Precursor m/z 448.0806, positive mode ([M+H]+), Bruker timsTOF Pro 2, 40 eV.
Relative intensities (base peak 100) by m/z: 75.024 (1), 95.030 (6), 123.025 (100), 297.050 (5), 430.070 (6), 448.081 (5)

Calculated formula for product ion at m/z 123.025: C7H4FO+. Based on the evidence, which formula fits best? C20H18FN3O4S2. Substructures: amide; sulfonamide; benzene ring; morpholine; thiazole; aryl fluoride. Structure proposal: O=C(Nc1nc(-c2ccc(S(=O)(=O)N3CCOCC3)cc2)cs1)c1ccccc1F.
